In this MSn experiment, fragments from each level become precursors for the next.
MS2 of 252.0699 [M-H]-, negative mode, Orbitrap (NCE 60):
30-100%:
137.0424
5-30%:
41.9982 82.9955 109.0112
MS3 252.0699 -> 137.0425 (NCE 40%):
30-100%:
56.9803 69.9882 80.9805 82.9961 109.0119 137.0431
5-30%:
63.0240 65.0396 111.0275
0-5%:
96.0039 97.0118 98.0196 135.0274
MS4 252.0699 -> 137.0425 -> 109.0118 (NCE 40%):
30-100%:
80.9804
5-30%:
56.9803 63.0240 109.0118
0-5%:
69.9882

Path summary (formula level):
C12H14NO3S- -(C4H5NO3)-> C8H9S- -(C2H4)-> C6H5S-
Which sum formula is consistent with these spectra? C12H15NO3S
Structure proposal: CC(NC(=O)c1csc2c1CCCC2)C(=O)O
